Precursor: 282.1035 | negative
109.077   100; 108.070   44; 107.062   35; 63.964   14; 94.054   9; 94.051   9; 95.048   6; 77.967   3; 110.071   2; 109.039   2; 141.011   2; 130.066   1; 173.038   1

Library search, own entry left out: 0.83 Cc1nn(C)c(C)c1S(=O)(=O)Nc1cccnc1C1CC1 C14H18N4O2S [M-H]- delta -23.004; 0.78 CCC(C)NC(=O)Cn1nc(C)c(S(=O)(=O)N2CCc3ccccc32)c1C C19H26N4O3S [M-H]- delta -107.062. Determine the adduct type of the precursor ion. [M-H]-. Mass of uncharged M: 283.1103. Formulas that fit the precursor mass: C12H23Cl2NO2 (+0.7 ppm), C11H23ClNO3P (+1.3 ppm), C11H17N5O2S (+1.7 ppm), C10H19ClFN3O3 (+3.1 ppm), C13H15F2N3O2 (-8.7 ppm); 20 CHNOPSFCl formulas within 10 ppm. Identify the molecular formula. C11H17N5O2S. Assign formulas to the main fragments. 109.077 C6H9N2-, 108.070 C6H8N2-, 107.062 C6H7N2-. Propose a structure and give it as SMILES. Cc1cc(NS(=O)(=O)c2c(C)nn(C)c2C)n(C)n1. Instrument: Bruker timsTOF Pro 2. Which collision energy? 60 eV. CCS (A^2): 164.1.
